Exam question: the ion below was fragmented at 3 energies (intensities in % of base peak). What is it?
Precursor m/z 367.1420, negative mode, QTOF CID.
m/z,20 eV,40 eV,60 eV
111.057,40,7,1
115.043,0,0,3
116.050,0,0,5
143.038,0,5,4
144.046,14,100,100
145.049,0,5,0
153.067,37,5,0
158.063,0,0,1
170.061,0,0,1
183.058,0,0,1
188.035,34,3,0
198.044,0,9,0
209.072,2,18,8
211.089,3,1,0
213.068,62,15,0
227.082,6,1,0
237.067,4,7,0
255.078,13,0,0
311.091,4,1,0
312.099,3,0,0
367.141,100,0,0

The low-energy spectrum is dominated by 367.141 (C19H19N4O4-), the high-energy spectrum by 144.046 (C9H6NO-).
adduct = [M-H]-
fragments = 255.078 C14H11N2O3-, 213.068 C12H9N2O2-, 209.072 C13H9N2O-, 153.067 C7H9N2O2-, 144.046 C9H6NO-, 111.057 C5H7N2O-
formula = C19H20N4O4
smiles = CC(C)c1nnc(C2CN(C(=O)c3cc4ccccc4c(=O)[nH]3)CCO2)o1
name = 3-{2-[5-(propan-2-yl)-1,3,4-oxadiazol-2-yl]morpholine-4-carbonyl}-1,2-dihydroisoquinolin-1-one
